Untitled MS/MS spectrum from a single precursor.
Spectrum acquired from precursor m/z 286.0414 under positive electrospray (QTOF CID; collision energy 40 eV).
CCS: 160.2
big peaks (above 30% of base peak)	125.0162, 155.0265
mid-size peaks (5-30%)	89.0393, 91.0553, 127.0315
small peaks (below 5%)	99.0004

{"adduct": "[M+H]+", "formula": "C11H12ClN3O2S", "rdbe": "7", "groups": "methoxy; benzene ring; aryl chloride", "smiles": "COc1cccc(Cl)c1Cn1cnnc1S(C)=O"}
